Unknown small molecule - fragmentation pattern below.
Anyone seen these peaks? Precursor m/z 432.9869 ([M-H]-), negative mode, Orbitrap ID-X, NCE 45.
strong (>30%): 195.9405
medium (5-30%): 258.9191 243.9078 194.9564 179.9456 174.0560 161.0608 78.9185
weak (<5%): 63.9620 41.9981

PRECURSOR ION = C18H14BrN2O4S-
FORMULA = C18H15BrN2O4S
GROUPS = amide; methoxy; nitrile; sulfonamide; benzene ring; aryl bromide
SMILES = COc1cccc(C2(C(=O)NS(=O)(=O)c3cc(Br)cc(C#N)c3)CC2)c1
